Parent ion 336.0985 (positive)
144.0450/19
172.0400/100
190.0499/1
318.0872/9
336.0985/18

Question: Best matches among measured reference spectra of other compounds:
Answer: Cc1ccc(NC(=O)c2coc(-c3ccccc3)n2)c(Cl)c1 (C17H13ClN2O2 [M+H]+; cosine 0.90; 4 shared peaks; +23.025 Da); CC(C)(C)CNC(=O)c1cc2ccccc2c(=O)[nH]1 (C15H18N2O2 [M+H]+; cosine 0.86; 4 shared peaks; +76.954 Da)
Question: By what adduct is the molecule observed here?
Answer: [M+H]+
Question: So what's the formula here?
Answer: C18H13N3O4
Question: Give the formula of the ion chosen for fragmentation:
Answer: C18H14N3O4+
Question: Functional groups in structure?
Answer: amide; lactam; benzene ring; pyridine
Question: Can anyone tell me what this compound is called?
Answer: 1-oxo-N-(3-oxo-3,4-dihydro-2H-1,4-benzoxazin-6-yl)-1,2-dihydroisoquinoline-3-carboxamide
Question: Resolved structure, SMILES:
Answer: O=C1COc2ccc(NC(=O)c3cc4ccccc4c(=O)[nH]3)cc2N1
Question: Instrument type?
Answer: Bruker timsTOF Pro 2
Question: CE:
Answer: 20 eV
Question: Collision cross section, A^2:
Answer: 183.0
